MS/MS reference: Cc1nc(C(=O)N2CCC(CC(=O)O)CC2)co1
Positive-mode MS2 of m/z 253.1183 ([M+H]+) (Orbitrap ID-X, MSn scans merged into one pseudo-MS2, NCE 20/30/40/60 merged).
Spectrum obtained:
s [>30%] | 54.0337 110.0235 128.0340 191.0813 235.1075 253.1180
m [5-30%] | 82.0285 82.0649 83.0490 149.0708
w [<5%] | 126.0912 153.0657
